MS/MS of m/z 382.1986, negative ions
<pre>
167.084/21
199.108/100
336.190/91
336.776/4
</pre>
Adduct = [M+HCOO]-
Neutral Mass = 337.2002
Formula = C17H27N3O4
Neutral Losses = CH2O2 (formic acid from the adduct) to 336.190
Smiles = C1(OC)CCCCN(CC(=O)NCc2c(CC)noc2CC)C1=O
Instrument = Bruker timsTOF Pro 2
Collision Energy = stepped 20/40 eV
Ccs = 191.1
